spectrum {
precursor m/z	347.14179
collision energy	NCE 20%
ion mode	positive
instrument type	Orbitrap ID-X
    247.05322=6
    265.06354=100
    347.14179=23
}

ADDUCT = [M+H]+
FORMULA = C18H22N2O3S
NAME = 2-[3-cyclohexyl-2-(4-methylphenyl)imino-4-oxo-1,3-thiazolidin-5-yl]acetic acid
SMILES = Cc1ccc(N=C2SC(CC(=O)O)C(=O)N2C2CCCCC2)cc1
